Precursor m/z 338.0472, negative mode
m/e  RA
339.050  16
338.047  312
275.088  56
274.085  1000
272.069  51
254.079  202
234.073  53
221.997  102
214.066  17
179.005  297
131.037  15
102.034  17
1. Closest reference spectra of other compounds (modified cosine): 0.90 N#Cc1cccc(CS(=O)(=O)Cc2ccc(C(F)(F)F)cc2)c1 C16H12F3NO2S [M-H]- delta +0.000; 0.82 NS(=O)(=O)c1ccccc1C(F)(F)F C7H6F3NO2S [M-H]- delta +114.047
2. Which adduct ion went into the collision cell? [M-H]-
3. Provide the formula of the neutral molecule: C16H12F3NO2S
4. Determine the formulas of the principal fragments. 221.997 C8H5F3O2S-, 179.005 C8H5NO2S-
5. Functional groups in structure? sulfone; nitrile; benzene ring; trifluoromethyl
6. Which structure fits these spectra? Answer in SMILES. C(F)(F)(F)c1cccc(CS(=O)(=O)Cc2cccc(C#N)c2)c1
7. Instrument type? Bruker timsTOF Pro 2
8. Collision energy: 20 eV
9. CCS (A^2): 168.7
